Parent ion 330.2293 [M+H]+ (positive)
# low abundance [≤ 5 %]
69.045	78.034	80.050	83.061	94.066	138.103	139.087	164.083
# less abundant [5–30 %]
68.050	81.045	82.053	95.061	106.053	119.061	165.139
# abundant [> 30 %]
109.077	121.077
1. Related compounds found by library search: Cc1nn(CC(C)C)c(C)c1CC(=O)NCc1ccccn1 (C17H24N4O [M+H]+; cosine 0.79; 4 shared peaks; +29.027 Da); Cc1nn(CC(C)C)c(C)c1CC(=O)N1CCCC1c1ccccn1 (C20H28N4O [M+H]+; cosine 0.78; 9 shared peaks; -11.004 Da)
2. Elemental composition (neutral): C18H27N5O
3. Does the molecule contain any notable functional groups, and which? amide; imidazole; pyrazole
4. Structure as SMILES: Cc1nn(CC(C)C)c(C)c1CC(=O)NC1CCc2nccn2C1
5. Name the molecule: 2-[3,5-dimethyl-1-(2-methylpropyl)-1H-pyrazol-4-yl]-N-{5H,6H,7H,8H-imidazo[1,2-a]pyridin-6-yl}acetamide
6. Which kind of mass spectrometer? Bruker timsTOF Pro 2
7. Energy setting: 60 eV
8. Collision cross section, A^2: 185.3
